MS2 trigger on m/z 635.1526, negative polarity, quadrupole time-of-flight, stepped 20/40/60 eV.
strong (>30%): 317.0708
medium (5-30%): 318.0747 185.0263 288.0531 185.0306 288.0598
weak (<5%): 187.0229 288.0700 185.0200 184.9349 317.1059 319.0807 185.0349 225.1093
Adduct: [2M-H]-
Formula: C14H14N4O3S
Smiles: CCOc1cccc(S(=O)(=O)Nc2ccc3[nH]nnc3c2)c1
